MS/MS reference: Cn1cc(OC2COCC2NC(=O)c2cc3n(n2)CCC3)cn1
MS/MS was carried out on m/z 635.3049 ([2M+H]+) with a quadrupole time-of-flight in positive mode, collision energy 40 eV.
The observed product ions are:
strong (>30%): 318.1566
medium (5-30%): 135.0551 152.0830
weak (<5%): 167.0836 156.0797
CCS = 244.1
